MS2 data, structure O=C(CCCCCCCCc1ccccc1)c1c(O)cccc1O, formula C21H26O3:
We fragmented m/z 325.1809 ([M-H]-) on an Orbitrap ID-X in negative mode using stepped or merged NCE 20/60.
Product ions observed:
65.039; 4 / 67.019; 2 / 91.019; 11 / 109.029; 21 / 135.008; 10 / 146.037; 12 / 257.155; 10 / 307.170; 3 / 325.181; 100
